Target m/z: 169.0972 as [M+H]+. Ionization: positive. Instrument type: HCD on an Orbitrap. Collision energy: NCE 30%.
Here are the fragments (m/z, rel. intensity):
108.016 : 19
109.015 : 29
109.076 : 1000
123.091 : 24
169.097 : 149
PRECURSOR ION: C8H13N2O2+
NEUTRAL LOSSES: C2H4O2 (acetic acid) to 109.076
FORMULA: C8H12N2O2
RDBE: 4
SMILES: O=C(O)CCc1c(C)n[nH]c1C
NAME: 3-(3,5-dimethyl-1H-pyrazol-4-yl)propanoic acid
